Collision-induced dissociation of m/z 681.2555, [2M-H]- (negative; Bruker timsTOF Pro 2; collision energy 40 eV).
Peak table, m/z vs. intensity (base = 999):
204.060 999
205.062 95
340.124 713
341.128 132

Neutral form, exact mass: 341.1310. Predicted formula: C17H19N5OS. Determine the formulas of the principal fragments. 340.124 C17H18N5OS-; 204.060 C10H10N3S-. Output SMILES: Cc1ccc(Cc2nnc(NC(=O)NC3CCCC3C#N)s2)cc1.
